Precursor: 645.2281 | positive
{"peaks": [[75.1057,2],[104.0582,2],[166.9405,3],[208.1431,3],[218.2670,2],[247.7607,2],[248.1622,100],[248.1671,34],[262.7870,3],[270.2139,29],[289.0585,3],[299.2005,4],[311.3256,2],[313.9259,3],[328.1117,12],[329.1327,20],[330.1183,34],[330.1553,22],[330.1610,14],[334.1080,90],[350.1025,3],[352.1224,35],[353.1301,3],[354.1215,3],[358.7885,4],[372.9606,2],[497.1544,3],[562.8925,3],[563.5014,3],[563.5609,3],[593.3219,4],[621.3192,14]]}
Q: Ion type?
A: [2M+Na]+
Q: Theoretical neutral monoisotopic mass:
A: 311.1191
Q: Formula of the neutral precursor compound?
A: C15H21NO4S
Q: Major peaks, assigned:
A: 334.1080 C15H21NNaO4S+, 166.9405 C4NaO4S+
Q: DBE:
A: 6
Q: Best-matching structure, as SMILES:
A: Cc1ccc(CS(=O)(=O)N2CCCCC2C(=O)O)cc1C
Q: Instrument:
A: Bruker timsTOF Pro 2
Q: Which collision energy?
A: 20 eV
Q: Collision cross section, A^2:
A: 241.2
